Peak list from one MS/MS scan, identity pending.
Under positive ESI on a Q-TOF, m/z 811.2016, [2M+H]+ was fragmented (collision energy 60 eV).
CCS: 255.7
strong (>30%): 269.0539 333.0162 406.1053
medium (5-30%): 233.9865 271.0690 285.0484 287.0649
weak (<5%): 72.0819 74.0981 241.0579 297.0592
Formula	C16H18F3N3O4S
Smiles	CCN(CC)S(=O)(=O)c1ccc2nc(O)cc(C(=O)NCC(F)(F)F)c2c1
